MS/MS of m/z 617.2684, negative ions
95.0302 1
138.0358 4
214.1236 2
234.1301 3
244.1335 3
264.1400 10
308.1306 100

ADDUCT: [2M-H]-
NEUTRAL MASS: 309.1376
FORMULA: C16H20FNO4
RDBE: 7
SMILES: CCCC1(CO)CCN(C(=O)c2ccc(C(=O)O)cc2F)C1
INSTRUMENT: Bruker timsTOF Pro 2
COLLISION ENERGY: 40 eV
CCS: 237.2
